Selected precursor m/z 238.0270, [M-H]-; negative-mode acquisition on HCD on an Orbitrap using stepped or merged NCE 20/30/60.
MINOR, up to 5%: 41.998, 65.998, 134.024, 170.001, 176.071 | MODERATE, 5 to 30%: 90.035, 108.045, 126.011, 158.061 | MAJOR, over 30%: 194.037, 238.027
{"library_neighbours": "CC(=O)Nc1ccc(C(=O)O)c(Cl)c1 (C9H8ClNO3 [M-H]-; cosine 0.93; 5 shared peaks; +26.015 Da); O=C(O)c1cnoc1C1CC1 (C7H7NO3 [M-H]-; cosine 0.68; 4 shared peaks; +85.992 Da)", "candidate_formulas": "C9H6FN3O4 (+0.2 ppm), C6H11Cl2N5O (+0.9 ppm), C9H12ClF2NS (-1.8 ppm), C11H10ClNO3 (-2.7 ppm); 10 CHNOPSFCl formulas within 5 ppm", "formula": "C11H10ClNO3", "fragments": "194.037 C10H9ClNO-; 158.061 C10H8NO-; 126.011 C6H5ClN-; 108.045 C6H6NO-; 90.035 C6H4N-", "neutral_losses": "CO2 (carbon dioxide) to 194.037", "groups": "carboxylic acid, amide, benzene ring, aryl chloride", "smiles": "O=C(O)c1ccc(NC(=O)C2CC2)cc1Cl"}
